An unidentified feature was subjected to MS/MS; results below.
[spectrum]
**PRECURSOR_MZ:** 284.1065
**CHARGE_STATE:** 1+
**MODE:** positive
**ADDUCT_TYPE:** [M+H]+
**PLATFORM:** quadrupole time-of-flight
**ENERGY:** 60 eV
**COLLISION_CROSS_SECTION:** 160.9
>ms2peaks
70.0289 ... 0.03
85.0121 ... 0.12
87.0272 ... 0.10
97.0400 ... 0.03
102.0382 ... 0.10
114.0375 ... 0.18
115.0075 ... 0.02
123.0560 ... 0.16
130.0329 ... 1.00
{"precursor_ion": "C12H18N3O3S+", "fragments": "130.0329 C5H8NOS+, 123.0560 C6H7N2O+, 114.0375 C5H8NS+", "formula": "C12H17N3O3S", "rdbe": "6", "smiles": "s1c(C)c(C)n(CCc2nc(C(C)OC)no2)c1=O", "name": "3-{2-[3-(1-methoxyethyl)-1,2,4-oxadiazol-5-yl]ethyl}-4,5-dimethyl-2,3-dihydro-1,3-thiazol-2-one"}
